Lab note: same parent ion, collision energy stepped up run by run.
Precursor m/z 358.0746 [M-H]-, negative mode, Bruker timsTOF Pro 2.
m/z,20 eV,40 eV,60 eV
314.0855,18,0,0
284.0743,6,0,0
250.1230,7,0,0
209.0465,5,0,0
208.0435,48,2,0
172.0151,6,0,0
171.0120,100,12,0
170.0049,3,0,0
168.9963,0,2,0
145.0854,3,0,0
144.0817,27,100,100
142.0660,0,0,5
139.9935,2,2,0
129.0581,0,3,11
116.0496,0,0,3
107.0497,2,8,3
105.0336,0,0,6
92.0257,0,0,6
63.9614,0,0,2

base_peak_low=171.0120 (C7H7O3S-); base_peak_high=144.0817 (C10H10N-)
Q: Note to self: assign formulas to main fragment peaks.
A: 314.0855 C17H16NO3S-, 208.0435 C10H10NO2S-, 171.0120 C7H7O3S-, 144.0817 C10H10N-, 129.0581 C9H7N-
Q: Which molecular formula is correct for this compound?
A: C18H17NO5S
Q: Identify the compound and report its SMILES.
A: COc1cc(S(=O)(=O)N2CC3(CC3)c3ccccc32)ccc1C(=O)O
Q: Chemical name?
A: 4-({1',2'-dihydrospiro[cyclopropane-1,3'-indol]-1'-yl}sulfonyl)-2-methoxybenzoic acid
